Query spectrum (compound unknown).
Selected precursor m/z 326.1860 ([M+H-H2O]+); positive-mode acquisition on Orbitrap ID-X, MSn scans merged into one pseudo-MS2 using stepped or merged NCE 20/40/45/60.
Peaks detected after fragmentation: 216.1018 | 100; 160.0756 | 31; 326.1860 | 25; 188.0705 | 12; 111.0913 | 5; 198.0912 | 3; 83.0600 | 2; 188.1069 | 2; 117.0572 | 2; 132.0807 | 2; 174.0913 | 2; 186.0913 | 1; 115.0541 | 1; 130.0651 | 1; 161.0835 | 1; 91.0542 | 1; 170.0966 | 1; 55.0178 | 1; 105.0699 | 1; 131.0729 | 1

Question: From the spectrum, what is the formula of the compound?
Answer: C19H25N3O3
Question: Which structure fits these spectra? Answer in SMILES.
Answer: C(C)n1ncc(C2C(C(=O)OCC)=C(C)NC3=C2C(=O)CCC3)c1C
